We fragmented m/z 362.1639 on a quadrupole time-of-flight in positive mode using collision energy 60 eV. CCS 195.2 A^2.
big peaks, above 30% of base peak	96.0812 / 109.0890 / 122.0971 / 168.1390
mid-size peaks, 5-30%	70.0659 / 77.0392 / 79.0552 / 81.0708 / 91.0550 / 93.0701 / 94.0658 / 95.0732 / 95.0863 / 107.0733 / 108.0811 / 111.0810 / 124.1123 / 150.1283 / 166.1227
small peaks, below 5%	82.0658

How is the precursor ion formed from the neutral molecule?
[M+H]+
Computed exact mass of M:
361.1557
Chemical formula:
C19H24ClN3O2
Precursor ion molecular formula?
C19H25ClN3O2+
Characteristic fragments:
77.0392 = phenyl
SMILES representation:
N#Cc1ccc(NC(=O)CCN2CCC(C3CCCO3)CC2)cc1Cl
